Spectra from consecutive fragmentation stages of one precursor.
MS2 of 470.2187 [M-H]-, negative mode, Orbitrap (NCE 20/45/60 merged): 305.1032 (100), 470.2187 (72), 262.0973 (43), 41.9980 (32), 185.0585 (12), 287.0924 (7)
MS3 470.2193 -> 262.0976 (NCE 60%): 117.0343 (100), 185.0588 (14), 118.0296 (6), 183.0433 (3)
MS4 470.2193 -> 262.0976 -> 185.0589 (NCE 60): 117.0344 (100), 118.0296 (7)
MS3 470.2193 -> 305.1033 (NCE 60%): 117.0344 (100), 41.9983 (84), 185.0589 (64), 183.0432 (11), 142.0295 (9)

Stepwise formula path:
C27H28N5O3- -(C11H16N2O2)-> C16H12N3O- -(C6H5)-> C10H7N3O-
C27H28N5O3- -(C10H15NO)-> C17H13N4O2-
Q: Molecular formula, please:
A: C27H29N5O3
Q: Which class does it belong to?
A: Benzenoids > Benzene and substituted derivatives > Diphenylethers
Q: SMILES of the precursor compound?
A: C=CC(=O)N1CCC(C2CCNc3c(C(N)=O)c(-c4ccc(Oc5ccccc5)cc4)nn32)CC1
Q: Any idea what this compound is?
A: Zanubrutinib
